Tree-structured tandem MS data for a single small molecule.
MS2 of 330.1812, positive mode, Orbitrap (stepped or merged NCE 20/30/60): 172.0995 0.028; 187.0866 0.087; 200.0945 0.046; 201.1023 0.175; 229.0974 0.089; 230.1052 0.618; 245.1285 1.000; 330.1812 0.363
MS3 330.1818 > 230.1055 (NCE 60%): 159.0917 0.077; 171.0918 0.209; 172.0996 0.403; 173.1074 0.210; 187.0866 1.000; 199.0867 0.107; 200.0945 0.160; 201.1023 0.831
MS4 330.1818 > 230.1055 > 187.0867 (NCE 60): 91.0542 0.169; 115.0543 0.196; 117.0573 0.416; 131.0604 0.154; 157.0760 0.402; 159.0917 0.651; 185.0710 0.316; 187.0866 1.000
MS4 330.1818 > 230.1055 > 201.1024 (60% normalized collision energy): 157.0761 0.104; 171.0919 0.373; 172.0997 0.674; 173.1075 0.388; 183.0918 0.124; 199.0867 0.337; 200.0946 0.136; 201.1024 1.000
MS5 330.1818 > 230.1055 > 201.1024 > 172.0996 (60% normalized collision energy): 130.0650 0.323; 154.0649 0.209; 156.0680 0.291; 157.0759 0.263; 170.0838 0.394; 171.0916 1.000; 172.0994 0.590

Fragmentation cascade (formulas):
C18H24N3O3+ -(C5H10NO)-> C13H14N2O2+ -(C2H3O)-> C11H11N2O+
C18H24N3O3+ -(C5H10NO)-> C13H14N2O2+ -(CHO)-> C12H13N2O+ -(CHO)-> C11H12N2+
Adduct: [M+H]+
Formula: C18H23N3O3
Smiles: COc1cc(OC)c2nc(C)c3c(c2c1)CN(C(=O)NC(C)C)C3
